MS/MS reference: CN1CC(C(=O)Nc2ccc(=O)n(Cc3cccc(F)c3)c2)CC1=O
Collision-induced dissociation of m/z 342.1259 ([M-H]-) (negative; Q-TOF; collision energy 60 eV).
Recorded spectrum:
M/Z | Height
135.0196 | 1.000
108.0331 | 0.125
107.0250 | 0.133
